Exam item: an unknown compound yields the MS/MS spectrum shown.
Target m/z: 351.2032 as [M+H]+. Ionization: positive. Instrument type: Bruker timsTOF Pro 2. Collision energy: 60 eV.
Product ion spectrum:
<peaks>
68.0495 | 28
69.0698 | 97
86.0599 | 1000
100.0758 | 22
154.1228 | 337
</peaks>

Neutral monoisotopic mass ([M+H]+): 351.2032 - 1.0073 = 350.1959 Da
Of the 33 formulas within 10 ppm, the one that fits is C17H26N4O4 (+1.5 ppm, RDBE 7).
Assigned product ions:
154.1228 C9H16NO+, loss of C8H11N3O3
86.0599 C4H8NO+, loss of C13H19N3O3
69.0698 C5H9+, loss of C12H18N4O4
Parts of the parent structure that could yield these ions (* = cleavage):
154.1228 *C1COCCN1CC1CCC1
69.0698 *CC1CCC1
Hit: 4-(cyclobutylmethyl)-3-{3-[(3-methyl-1,2,4-oxadiazol-5-yl)methoxy]azetidine-1-carbonyl}morpholine, C17H26N4O4, Cc1noc(COC2CN(C(=O)C3COCCN3CC3CCC3)C2)n1
